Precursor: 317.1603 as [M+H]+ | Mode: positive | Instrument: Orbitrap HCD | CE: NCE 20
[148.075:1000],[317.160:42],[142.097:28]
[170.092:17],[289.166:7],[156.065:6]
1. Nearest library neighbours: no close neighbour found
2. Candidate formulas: C12H24F3N2O2P (+0.9 ppm), C11H21ClN8O (+1.1 ppm), C16H20N4O3 (-1.6 ppm), C15H24O7 (+2.6 ppm), C9H17FN10O2 (+3.2 ppm); 20 CHNOPSFCl formulas within 5 ppm
3. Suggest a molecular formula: C16H20N4O3
4. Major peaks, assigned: 148.075 C9H10NO+
5. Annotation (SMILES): C(Cn1cc(NC(=O)C2NCCOc3ccccc32)cn1)OC
